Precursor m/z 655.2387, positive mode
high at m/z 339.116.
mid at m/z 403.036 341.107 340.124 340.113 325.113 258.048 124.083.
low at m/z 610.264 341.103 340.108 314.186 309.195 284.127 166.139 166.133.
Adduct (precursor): [2M+Na]+
Candidate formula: C17H20N2O2S
Assigned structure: N(Cc1nccs1)C(=O)C1(c2ccccc2C)CCOCC1
Instrument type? Bruker timsTOF Pro 2
CE: 60 eV
CCS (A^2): 250.2
